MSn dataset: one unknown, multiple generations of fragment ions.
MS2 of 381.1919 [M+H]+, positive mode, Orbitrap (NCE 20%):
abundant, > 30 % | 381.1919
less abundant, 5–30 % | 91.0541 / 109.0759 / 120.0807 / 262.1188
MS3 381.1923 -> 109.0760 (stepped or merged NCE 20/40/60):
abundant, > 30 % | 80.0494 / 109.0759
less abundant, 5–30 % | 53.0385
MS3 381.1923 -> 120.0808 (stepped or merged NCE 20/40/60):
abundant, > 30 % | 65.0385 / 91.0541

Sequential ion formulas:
C21H25N4O3+ -(C15H16N2O3)-> C6H9N2+
C21H25N4O3+ -(C13H15N3O3)-> C8H10N+
Deduce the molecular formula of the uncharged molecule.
C21H24N4O3
Which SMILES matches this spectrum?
O=C(CCNC(=O)C1CC(=O)N(Cc2ccccc2)C1)NCc1cccnc1
